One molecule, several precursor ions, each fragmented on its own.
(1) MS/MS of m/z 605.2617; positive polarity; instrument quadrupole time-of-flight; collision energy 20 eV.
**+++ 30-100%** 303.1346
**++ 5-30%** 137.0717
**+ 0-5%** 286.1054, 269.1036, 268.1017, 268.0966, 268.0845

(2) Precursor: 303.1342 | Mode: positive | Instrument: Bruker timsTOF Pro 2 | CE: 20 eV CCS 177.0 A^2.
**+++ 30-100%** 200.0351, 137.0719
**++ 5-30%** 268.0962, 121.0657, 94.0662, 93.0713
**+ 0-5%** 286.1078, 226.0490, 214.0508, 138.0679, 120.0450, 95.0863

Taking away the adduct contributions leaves 302.1272 from 605.2617 as [2M+H]+; 302.1269 from 303.1342 as [M+H]+.
{"formula": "C16H18N2O4", "fragments": "from the [M+H]+ precursor, 268.0962 C16H14NO3+; 200.0351 C11H6NO3+; 137.0719 C7H9N2O+; 94.0662 C6H8N+; 93.0713 C7H9+", "smiles": "NC(=O)c1cccc(NC(=O)C2(C(=O)O)CC3(CCC3)C2)c1"}
